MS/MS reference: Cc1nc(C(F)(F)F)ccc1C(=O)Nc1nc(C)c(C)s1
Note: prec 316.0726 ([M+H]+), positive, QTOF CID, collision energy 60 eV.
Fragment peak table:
(83.0291 9);
(91.0418 11) (C6H5N+);
(110.0403 68);
(113.0202 36);
(120.0248 23) (C7H3FN+);
(133.0264 35);
(140.0311 100) (C7H4F2N+);
(160.0375 98) (C7H5F3N+)
CCS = 172.7
